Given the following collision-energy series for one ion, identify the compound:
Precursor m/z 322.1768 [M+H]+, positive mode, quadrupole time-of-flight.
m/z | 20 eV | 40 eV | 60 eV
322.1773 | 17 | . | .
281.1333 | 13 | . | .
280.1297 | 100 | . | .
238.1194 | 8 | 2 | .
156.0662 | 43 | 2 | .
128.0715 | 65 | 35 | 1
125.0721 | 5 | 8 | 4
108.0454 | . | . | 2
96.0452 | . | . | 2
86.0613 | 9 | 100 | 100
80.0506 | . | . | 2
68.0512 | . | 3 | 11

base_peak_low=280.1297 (C13H18N3O4+); base_peak_high=86.0613 (C4H8NO+)
{"fragments": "280.1297 C13H18N3O4+; 156.0662 C7H10NO3+; 128.0715 C6H10NO2+; 86.0613 C4H8NO+; 68.0512 C4H6N+", "formula": "C16H23N3O4", "smiles": "CC(=O)N1CC(O)CC1C(=O)NCc1ccnc(OC(C)C)c1"}
